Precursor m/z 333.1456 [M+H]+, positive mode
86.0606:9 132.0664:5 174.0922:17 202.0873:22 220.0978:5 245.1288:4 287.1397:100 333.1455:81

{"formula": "C17H20N2O5", "fragments": "287.1397 C16H19N2O3+; 245.1288 C14H17N2O2+; 202.0873 C12H12NO2+; 174.0922 C11H12NO+; 132.0664 C5H10NO3+; 86.0606 C4H8NO+", "smiles": "Cc1ccc(N2CCC(C(=O)N3CCOC(C(=O)O)C3)C2=O)cc1", "name": "4-[1-(4-methylphenyl)-2-oxopyrrolidine-3-carbonyl]morpholine-2-carboxylic acid", "instrument": "Bruker timsTOF Pro 2", "collision_energy": "20 eV"}
